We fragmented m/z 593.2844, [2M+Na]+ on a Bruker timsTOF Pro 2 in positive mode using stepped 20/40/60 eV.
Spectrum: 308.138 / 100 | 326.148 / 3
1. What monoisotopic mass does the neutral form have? 285.1477
2. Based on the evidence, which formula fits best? C16H19N3O2
3. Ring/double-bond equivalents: 9
